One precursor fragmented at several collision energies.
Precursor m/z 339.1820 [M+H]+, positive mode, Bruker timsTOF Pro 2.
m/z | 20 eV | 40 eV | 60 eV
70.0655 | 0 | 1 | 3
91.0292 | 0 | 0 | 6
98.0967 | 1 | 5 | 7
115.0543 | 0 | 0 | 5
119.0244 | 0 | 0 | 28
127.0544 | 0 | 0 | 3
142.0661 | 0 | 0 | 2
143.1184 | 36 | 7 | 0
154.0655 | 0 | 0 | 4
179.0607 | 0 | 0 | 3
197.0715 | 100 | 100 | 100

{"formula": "C19H22N4O2", "smiles": "CCN1CCCC(NC(=O)Nc2ccnc(-c3ccccc3)c2)C1=O"}
